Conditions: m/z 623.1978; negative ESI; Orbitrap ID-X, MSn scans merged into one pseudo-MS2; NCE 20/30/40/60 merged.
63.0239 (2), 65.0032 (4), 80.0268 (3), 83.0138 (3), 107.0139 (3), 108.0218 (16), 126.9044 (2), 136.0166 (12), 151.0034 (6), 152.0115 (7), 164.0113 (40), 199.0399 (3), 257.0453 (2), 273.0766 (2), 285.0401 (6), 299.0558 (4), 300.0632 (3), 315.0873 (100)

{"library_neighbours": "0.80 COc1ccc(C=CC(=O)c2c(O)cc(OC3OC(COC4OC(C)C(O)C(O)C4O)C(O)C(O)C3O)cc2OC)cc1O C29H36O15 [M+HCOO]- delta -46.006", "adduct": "[M-H]-", "candidate_formulas": "C23H34F6N4O7S (-0.3 ppm), C29H36O15 (-0.6 ppm), C38H35F2O2PS (-2.0 ppm), C22H33F5N4O11 (-2.4 ppm), C29H39Cl2N4O5P (+2.5 ppm); 463 CHNOPSFCl formulas within 5 ppm", "formula": "C29H36O15", "rdbe": "12", "class": "Phenylpropanoids and polyketides / Flavonoids", "smiles": "COc1ccc(C2CC(=O)c3c(O)cc(OC4OC(COC5OC(C)C(O)C(O)C5O)C(O)C(O)C4O)cc3O2)cc1OC", "name": "Methyl hesperidin"}
